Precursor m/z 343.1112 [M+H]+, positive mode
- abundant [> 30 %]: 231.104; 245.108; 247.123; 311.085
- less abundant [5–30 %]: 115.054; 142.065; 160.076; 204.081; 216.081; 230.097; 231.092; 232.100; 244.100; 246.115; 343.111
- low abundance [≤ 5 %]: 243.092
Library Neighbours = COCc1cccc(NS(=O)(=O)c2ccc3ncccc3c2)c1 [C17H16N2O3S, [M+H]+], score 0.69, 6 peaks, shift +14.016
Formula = C18H18N2O3S
Fragments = 311.085 C17H15N2O2S+; 142.065 C10H8N+
Smiles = COCc1ccccc1NS(=O)(=O)c1cccc2cc(C)cnc12
Instrument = Orbitrap ID-X, MSn scans merged into one pseudo-MS2
Collision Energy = stepped or merged NCE 15/20/40/60
